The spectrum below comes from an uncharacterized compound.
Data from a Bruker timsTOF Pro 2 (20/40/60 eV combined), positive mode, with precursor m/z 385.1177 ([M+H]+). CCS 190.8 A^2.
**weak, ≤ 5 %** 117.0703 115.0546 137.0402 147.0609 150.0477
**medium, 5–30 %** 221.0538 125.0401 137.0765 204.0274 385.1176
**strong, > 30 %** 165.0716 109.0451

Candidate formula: C18H16F4N2O3
Structural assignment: O=C(NC1CCCOc2ccc(F)cc21)c1ccc(OCC(F)(F)F)nc1
